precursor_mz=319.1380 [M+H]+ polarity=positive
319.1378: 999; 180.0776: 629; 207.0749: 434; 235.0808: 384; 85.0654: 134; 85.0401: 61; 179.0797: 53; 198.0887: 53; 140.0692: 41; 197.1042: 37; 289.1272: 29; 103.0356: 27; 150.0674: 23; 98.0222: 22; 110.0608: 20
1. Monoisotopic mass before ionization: 318.1304
2. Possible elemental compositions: C13H17F3N4O2 (+1.1 ppm), C8H18ClF3N8 (+3.8 ppm), C10H24ClFN4O2S (+4.6 ppm), C16H24F2S2 (+6.2 ppm), C15H18N4O4 (-6.5 ppm); 46 CHNOPSFCl formulas within 10 ppm
3. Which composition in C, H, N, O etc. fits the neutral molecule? C13H17F3N4O2
4. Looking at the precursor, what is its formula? C13H18F3N4O2+
5. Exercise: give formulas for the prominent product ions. 235.0808 C8H10F3N4O+; 197.1042 C8H13N4O2+; 180.0776 C8H10N3O2+; 140.0692 C5H9F3N+; 85.0654 C5H9O+
6. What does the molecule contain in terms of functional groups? amide; trifluoromethyl
7. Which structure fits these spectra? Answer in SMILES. O=C(NC(C1CC1)C(F)(F)F)c1cn(C2CCOCC2)nn1
8. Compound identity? N-(1-cyclopropyl-2,2,2-trifluoroethyl)-1-(oxan-4-yl)-1H-1,2,3-triazole-4-carboxamide
9. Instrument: Bruker timsTOF Pro 2
10. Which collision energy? 20 eV
11. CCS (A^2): 176.2
